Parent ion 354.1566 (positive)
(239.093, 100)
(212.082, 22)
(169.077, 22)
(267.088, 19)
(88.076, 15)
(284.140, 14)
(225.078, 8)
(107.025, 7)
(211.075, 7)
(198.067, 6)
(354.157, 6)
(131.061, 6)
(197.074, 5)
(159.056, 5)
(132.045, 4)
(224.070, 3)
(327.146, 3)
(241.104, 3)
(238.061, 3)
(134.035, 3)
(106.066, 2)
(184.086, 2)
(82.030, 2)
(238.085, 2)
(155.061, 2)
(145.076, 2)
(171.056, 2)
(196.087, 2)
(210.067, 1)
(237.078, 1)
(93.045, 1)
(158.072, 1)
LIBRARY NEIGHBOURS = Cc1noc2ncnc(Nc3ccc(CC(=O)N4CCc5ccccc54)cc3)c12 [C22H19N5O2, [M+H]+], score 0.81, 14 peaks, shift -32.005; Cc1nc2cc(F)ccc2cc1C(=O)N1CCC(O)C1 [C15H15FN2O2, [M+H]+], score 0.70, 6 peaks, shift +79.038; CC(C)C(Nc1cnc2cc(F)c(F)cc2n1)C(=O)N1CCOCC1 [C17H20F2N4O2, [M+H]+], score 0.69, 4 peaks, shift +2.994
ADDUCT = [M+H]+
NEUTRAL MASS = 353.1488
CANDIDATE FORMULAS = C12H25Cl2N7O (-1.2 ppm), C18H19N5O3 (+1.5 ppm), C16H21F2N5S (+2.1 ppm), C16H24N3O4P (-3.2 ppm), C15H20F5N3O (-9.4 ppm); 53 CHNOPSFCl formulas within 10 ppm
FORMULA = C18H19N5O3
FRAGMENTS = 267.088 C14H11N4O2+, 239.093 C13H11N4O+, 225.078 C12H9N4O+, 169.077 C11H9N2+, 159.056 C9H7N2O+, 132.045 C8H6NO+, 131.061 C8H7N2+, 88.076 C4H10NO+
NEUTRAL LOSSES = C4H9NO (morpholine) to 267.088
SMILES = Cc1noc2ncnc(Nc3ccc(CC(=O)N4CCOCC4)cc3)c12
INSTRUMENT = Bruker timsTOF Pro 2
COLLISION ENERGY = 40 eV
CCS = 192.3
